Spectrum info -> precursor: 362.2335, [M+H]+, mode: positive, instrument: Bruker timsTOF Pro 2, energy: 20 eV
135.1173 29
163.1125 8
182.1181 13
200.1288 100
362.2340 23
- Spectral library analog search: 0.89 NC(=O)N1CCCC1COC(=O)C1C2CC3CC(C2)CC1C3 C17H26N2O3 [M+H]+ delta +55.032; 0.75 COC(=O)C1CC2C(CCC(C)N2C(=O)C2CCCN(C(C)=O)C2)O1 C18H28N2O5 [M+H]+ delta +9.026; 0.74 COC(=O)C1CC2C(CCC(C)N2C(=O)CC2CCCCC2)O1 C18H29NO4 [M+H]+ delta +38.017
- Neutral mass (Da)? 361.2253
- Which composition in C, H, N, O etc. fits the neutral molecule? C21H31NO4
- Label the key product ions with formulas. 200.1288 C10H18NO3+; 182.1181 C10H16NO2+; 163.1125 C11H15O+; 135.1173 C10H15+
- Which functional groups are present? ester; amide; methoxy; piperidine
- Suggested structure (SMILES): COC(=O)C1CC2C(CCC(C)N2C(=O)C2C3CC4CC(C3)CC2C4)O1
